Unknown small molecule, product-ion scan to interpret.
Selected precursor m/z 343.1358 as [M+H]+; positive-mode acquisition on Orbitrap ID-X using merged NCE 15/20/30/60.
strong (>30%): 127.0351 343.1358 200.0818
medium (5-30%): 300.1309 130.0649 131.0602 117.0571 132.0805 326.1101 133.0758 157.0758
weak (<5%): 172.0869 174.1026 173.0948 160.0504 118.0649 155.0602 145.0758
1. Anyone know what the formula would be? C18H16F2N4O
2. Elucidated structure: c1ccc(-n2nc(NC(=O)NCc3ccc(F)c(F)c3)cc2C)cc1
